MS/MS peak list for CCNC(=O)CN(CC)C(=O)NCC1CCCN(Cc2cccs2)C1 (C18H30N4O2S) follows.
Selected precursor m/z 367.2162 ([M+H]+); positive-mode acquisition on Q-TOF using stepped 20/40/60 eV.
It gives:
97.0109	999
99.0067	49
131.1183	110
237.1063	770
239.1036	51
367.2168	66
Ion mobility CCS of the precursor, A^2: 183.9
